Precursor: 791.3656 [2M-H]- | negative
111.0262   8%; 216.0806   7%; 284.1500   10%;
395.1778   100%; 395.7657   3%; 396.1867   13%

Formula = C23H25FN2O3
Rdbe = 12
Smiles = C1(C(=O)Nc2cccc(COc3cccc(F)c3)c2)CCN(C(=O)C2CC2)CC1
Instrument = Bruker timsTOF Pro 2
Collision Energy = 20/40/60 eV combined
Ccs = 288.6
